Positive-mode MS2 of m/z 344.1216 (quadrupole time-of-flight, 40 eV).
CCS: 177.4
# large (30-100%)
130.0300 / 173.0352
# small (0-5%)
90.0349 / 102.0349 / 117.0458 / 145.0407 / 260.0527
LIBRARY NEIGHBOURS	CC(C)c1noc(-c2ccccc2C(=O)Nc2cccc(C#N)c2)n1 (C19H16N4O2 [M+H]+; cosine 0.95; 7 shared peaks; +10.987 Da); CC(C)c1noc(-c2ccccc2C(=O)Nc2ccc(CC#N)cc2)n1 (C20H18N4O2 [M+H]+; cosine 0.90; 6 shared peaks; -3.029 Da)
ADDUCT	[M+H]+
FORMULA	C18H15F2N3O2
PRECURSOR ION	C18H16F2N3O2+
SMILES	CC(C)c1noc(-c2ccccc2C(=O)Nc2ccc(F)cc2F)n1
